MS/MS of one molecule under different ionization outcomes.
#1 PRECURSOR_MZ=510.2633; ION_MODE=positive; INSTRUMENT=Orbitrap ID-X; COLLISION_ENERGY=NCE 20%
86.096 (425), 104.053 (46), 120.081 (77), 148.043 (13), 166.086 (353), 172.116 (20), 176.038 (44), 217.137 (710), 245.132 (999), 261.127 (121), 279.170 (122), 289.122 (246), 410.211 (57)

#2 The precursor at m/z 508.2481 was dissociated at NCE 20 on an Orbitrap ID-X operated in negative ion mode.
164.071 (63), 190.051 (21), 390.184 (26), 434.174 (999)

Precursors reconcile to 509.2560 from 510.2633 as [M+H]+, 509.2554 from 508.2481 as [M-H]-.
What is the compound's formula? C25H39N3O6S. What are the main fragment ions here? from the [M+H]+ precursor, 289.122 C12H21N2O4S+, 245.132 C11H21N2O2S+, 217.137 C10H21N2OS+, 166.086 C9H12NO2+, 86.096 C5H12N+. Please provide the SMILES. CSCCC(NC(=O)OC(C)(C)C)C(=O)NC(CC(C)C)C(=O)NC(Cc1ccccc1)C(=O)O. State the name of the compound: Boc-Met-Leu-Phe-OH.
